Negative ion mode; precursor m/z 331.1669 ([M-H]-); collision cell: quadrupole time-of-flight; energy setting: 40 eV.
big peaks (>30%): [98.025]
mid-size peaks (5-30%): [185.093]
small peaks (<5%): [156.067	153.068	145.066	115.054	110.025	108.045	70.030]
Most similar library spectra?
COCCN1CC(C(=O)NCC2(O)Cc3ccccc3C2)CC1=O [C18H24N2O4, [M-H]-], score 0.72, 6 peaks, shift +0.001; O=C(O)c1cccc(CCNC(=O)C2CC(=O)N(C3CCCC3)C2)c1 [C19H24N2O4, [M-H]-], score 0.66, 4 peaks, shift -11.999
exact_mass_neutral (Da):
332.1736
Identify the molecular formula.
C18H24N2O4
In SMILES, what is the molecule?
COCCN1CC(C(=O)NC2(CO)Cc3ccccc3C2)CC1=O
